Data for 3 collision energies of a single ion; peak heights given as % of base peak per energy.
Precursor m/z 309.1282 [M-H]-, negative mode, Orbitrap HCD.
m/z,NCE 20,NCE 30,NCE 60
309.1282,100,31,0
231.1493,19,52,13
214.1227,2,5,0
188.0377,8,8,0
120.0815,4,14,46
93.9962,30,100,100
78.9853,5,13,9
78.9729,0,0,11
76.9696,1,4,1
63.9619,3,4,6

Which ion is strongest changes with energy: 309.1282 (C15H21N2O3S-) at the low end, 93.9962 (CH4NO2S-) at the high end.
What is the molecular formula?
C15H22N2O3S
Can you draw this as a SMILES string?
Cc1cc(C)cc(NC(=O)C2CCN(S(C)(=O)=O)CC2)c1
